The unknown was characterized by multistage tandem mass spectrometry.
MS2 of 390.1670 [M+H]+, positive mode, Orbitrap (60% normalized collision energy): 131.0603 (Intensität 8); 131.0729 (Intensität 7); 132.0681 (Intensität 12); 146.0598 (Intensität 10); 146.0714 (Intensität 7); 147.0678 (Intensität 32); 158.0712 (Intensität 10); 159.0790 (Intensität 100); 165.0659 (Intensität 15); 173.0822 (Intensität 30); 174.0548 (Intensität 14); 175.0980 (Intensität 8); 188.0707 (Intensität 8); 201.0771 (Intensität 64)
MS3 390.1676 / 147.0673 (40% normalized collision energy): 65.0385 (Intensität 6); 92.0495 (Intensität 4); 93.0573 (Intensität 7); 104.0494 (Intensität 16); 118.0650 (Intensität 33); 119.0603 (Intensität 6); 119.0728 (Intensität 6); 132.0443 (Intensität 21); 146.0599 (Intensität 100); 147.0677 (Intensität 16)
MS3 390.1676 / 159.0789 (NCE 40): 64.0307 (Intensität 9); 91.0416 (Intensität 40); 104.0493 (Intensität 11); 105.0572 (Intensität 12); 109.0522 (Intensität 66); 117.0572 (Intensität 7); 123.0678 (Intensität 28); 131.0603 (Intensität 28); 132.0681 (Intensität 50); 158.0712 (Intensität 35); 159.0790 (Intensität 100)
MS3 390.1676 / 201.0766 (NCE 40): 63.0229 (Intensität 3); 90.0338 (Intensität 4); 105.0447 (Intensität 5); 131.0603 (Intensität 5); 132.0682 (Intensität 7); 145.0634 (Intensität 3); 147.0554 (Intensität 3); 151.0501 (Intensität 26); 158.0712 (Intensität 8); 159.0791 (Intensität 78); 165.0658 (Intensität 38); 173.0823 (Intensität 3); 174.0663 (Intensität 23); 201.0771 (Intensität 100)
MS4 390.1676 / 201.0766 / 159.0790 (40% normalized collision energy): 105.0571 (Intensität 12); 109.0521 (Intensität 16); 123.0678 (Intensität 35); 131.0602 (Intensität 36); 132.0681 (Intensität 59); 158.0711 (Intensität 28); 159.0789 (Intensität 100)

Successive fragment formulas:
C20H20N7O2+, minus C11H11N4O2 gives C9H9N3+
C20H20N7O2+, minus C10H11N3O gives C10H9N4O+, minus CNO gives C9H9N3+
Anyone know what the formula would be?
C20H19N7O2
Proposed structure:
COc1ccc(-n2nnc(C(=O)NCc3ccnc(-n4ccnc4)c3)c2C)cc1
